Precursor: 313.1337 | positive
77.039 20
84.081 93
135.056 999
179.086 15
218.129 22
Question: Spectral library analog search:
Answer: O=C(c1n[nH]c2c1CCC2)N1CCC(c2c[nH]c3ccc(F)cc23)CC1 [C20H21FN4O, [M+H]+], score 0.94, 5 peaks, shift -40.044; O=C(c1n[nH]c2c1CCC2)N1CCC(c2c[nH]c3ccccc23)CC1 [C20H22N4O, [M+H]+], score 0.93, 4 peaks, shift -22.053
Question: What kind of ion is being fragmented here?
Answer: [M+H]+
Question: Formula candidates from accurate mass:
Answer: C13H18ClFN6 (-0.4 ppm), C21H16N2O (+0.5 ppm), C13H20N4O3S (+2.6 ppm), C10H19ClF2N6O (-4.1 ppm), C15H21ClN2O3 (+7.5 ppm); 40 CHNOPSFCl formulas within 10 ppm
Question: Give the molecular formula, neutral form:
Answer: C13H20N4O3S
Question: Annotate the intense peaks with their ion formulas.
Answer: 135.056 C7H7N2O+, 84.081 C5H10N+
Question: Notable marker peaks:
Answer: 84.081 = tetrahydropyridinium (piperidine type)
Question: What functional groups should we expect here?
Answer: amide; sulfonamide; piperidine; pyrazole
Question: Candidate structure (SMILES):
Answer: CNS(=O)(=O)C1CCCN(C(=O)c2n[nH]c3c2CCC3)C1
Question: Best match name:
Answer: 1-{1H,4H,5H,6H-cyclopenta[c]pyrazole-3-carbonyl}-N-methylpiperidine-3-sulfonamide
Question: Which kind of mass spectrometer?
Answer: Bruker timsTOF Pro 2
Question: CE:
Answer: 40 eV
Question: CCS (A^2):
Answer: 167.9
